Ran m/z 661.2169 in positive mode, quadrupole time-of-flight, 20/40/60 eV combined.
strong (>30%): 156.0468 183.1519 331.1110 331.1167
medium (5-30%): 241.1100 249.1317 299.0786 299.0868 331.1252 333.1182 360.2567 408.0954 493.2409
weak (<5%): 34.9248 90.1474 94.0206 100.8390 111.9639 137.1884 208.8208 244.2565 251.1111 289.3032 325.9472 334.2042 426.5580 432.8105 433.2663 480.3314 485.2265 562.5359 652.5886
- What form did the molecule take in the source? [2M+H]+
- Based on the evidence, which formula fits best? C17H18N2O3S
- Peak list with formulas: 331.1110 C17H19N2O3S+; 156.0468 C7H10NOS+
- Top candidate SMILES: COc1ccc2c(OCc3csc(C(C)OC)n3)ccnc2c1
